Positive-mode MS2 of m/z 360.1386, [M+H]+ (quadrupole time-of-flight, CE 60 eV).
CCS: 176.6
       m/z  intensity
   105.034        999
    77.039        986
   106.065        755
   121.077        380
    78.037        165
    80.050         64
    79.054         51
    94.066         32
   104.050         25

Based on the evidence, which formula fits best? C18H21N3O3S
Structure, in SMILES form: CC(c1cccnc1)N(C)S(=O)(=O)C1CN(C(=O)c2ccccc2)C1
Name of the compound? 1-benzoyl-N-methyl-N-[1-(pyridin-3-yl)ethyl]azetidine-3-sulfonamide
